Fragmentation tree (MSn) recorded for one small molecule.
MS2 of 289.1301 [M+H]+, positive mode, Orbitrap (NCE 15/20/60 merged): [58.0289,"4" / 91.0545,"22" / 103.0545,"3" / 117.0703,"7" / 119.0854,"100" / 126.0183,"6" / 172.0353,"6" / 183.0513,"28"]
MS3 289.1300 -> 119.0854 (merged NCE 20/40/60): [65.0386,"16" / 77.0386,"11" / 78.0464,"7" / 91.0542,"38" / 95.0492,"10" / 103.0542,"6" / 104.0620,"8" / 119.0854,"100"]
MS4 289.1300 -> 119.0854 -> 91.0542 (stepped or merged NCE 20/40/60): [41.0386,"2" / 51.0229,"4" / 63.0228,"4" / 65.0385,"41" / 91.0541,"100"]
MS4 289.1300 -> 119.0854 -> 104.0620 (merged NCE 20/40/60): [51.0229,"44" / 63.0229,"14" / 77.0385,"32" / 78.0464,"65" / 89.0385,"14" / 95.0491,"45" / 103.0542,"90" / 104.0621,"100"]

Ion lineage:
C14H17N4O3+ -(C5H6N4O3)-> C9H11+ -(C2H4)-> C7H7+
C14H17N4O3+ -(C5H6N4O3)-> C9H11+ -(CH3)-> C8H8+
FORMULA	C14H16N4O3
SMILES	Cc1cccc(C)c1CNC(=O)c1cn(CC(=O)O)nn1
